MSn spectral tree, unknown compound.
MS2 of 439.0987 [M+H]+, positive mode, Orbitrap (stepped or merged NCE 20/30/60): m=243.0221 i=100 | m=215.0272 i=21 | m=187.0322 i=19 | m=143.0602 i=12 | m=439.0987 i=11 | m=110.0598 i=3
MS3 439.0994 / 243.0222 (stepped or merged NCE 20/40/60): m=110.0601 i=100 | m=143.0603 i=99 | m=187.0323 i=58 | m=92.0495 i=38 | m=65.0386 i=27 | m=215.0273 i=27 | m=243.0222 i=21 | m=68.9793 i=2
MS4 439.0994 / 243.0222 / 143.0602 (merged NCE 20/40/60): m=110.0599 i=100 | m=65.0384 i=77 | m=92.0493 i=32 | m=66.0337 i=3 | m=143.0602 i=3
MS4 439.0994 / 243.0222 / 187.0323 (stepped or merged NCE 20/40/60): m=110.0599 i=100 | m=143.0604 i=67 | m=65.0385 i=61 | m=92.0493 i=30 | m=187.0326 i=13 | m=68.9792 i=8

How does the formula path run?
C22H20ClN4O2S+, minus C10H13ClN2 gives C12H7N2O2S+, minus C3O2S gives C9H7N2+
C22H20ClN4O2S+, minus C10H13ClN2 gives C12H7N2O2S+, minus C2O2 gives C10H7N2S+
Provide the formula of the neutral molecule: C22H19ClN4O2S
Structure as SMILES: c1cc(Cl)cc(N2CCN(C(=O)c3cc4c(=O)n5cc(C)ccc5nc4s3)CC2)c1
